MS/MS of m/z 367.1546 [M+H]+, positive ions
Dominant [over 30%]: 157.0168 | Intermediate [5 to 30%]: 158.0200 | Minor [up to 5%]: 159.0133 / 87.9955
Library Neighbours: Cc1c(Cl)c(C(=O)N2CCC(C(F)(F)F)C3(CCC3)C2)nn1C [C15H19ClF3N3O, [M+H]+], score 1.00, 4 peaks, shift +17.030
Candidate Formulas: C17H23ClN4O3 (+4.0 ppm), C17H20F2N4O3 (-8.3 ppm), C26H22S (+8.5 ppm); 88 CHNOPSFCl formulas within 10 ppm
Formula: C17H23ClN4O3
Precursor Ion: C17H24ClN4O3+
Smiles: C1CC2C(CC(C(=O)N3CCCC3)N2C(=O)c2nn(C)c(C)c2Cl)O1
Instrument: Bruker timsTOF Pro 2
Collision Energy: 60 eV
Ccs: 183.4
